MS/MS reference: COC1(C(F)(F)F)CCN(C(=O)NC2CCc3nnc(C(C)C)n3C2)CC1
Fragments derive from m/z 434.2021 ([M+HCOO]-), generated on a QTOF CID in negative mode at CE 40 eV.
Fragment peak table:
strong (>30%): 130.0470 [C6H6F2N-] 205.1095 [C10H13N4O-] 388.1957 [C17H25F3N5O2-]
medium (5-30%): 336.1640 [C16H20F2N5O-] 162.1034 [C9H12N3-] 110.0409
weak (<5%): 148.0881 [C8H10N3-] 316.1585 [C13H20F2N5O2-] 150.0535 [C6H7F3N-] 179.1299 [C9H15N4-]
